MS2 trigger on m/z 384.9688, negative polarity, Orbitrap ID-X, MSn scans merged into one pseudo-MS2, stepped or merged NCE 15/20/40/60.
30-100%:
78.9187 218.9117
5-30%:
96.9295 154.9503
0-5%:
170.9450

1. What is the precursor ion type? [M-H]-
2. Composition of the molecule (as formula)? C14H15BrN2O2S2
3. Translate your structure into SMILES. CC(C)C(=NNS(=O)(=O)c1ccc(Br)cc1)c1cccs1
